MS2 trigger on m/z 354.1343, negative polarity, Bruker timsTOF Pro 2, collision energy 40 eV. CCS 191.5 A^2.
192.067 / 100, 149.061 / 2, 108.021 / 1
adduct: [M-H]-
neutral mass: 355.1420
formula: C20H21NO5
precursor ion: C20H20NO5-
smiles: CC(CNC(=O)c1ccc2c(c1)OCCCO2)(C(=O)O)c1ccccc1
